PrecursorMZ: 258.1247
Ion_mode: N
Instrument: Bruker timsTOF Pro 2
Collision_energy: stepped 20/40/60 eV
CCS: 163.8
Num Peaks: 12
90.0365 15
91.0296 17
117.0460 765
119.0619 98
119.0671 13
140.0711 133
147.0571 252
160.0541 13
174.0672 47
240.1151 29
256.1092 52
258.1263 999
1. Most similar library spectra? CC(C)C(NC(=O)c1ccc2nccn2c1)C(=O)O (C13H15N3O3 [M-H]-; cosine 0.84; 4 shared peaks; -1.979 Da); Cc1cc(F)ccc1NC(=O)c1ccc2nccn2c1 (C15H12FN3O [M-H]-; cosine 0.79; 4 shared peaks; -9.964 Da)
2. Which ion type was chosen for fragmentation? [M-H]-
3. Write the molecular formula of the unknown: C14H17N3O2
4. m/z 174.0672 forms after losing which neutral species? C5H8O
5. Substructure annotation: amide, alcohol, pyridine, imidazole
6. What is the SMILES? c1cn2cc(C(=O)NCC(O)C3CCC3)ccc2n1
